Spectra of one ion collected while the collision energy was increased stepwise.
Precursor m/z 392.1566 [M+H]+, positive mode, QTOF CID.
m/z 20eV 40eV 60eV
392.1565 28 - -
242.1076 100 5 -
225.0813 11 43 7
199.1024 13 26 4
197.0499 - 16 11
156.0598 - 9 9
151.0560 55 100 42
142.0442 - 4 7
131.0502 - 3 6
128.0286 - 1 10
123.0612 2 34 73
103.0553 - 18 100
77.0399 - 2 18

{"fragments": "151.0560 C9H8FO+; 123.0612 C8H8F+", "formula": "C18H22FN5O2S", "smiles": "Cc1nsc(N2CCCN(C(=O)NC3CCOc4c(F)cccc43)CC2)n1"}
